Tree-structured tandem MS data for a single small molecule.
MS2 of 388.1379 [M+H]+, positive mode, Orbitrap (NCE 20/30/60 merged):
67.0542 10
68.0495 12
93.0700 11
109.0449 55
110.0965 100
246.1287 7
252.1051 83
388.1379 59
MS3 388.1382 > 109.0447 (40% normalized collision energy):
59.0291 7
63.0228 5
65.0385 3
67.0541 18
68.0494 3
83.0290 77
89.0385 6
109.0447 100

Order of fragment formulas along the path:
C21H23FNO3S+ -(C14H17NO3S)-> C7H6F+
formula: C21H22FNO3S
smiles: O=C(Cc1ccc(F)cc1)N1C2CCC1CC(S(=O)(=O)c1ccccc1)C2
